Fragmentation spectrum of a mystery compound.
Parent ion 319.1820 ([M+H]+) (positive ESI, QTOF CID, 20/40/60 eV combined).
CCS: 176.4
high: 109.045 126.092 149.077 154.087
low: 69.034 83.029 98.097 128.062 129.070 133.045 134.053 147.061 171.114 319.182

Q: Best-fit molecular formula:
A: C18H23FN2O2
Q: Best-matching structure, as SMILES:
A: c1(F)ccc2c(c1)C(NC(=O)C(CC)N1CCCC1=O)CCC2
